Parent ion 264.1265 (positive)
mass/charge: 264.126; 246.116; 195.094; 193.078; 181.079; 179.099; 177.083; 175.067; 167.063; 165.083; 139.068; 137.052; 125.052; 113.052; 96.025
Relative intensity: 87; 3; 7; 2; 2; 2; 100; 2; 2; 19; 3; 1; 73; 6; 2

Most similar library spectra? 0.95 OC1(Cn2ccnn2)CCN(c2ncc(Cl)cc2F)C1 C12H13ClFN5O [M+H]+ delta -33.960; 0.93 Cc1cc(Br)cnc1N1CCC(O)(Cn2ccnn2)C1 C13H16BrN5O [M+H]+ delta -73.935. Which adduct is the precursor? [M+H]+. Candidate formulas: C9H15F2N5O2 (-0.6 ppm), C10H19FN3O2P (-2.5 ppm), C11H19ClFN3O (-3.2 ppm), C12H14FN5O (+3.7 ppm), C6H16F3N5O3 (-4.9 ppm); 14 CHNOPSFCl formulas within 10 ppm. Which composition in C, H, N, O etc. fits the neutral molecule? C12H14FN5O. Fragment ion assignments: 195.094 C10H12FN2O+, 177.083 C10H10FN2+, 165.083 C9H10FN2+, 125.052 C6H6FN2+, 113.052 C5H6FN2+. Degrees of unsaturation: 8. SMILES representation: OC1(Cn2ccnn2)CCN(c2ncccc2F)C1. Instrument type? Bruker timsTOF Pro 2. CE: 20 eV. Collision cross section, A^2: 150.7.
